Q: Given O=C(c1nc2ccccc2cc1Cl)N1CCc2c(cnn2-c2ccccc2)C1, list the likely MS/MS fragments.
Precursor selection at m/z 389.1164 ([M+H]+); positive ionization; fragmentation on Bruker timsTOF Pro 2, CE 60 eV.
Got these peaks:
162.011 (100.0)[C9H5ClN+]  182.085 (32.7)[C12H10N2+]  183.092 (25.3)[C12H11N2+]  168.070 (18.7)  181.077 (17.8)  167.073 (13.8)[C12H9N+]  129.068 (13.7)  166.066 (11.7)[C12H8N+]  130.067 (11.6)[C9H8N+]  164.027 (10.6)[C9H7ClN+]
CCS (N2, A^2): 195.6
